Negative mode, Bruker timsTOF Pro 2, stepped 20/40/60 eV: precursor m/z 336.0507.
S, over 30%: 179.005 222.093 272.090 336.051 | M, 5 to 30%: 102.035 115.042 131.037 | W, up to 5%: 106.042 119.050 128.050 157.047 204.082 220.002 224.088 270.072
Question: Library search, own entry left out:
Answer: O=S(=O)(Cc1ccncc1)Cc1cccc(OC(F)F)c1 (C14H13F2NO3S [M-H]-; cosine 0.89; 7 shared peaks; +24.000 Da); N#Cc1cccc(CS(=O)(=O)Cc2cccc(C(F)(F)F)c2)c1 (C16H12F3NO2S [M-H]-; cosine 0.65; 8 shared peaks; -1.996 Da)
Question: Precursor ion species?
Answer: [M-H]-
Question: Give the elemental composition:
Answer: C16H13F2NO3S
Question: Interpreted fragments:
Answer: 179.005 C8H5NO2S-, 102.035 C7H4N-
Question: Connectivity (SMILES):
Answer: N#Cc1cccc(CS(=O)(=O)Cc2cccc(OC(F)F)c2)c1
